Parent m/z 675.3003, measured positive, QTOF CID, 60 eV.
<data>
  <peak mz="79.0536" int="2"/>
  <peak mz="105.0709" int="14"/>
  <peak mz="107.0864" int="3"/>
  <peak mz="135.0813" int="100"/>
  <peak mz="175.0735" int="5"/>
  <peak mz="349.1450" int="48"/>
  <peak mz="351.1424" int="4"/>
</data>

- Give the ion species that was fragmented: [2M+Na]+
- Assigned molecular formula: C17H26O4S
- Which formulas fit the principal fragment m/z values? 349.1450 C17H26NaO4S+; 135.0813 C9H11O+; 105.0709 C8H9+
- Key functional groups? sulfone; alcohol; methoxy; benzene ring
- Candidate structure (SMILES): COc1ccc(C)cc1CS(=O)(=O)CC1(O)CCC(C)CC1
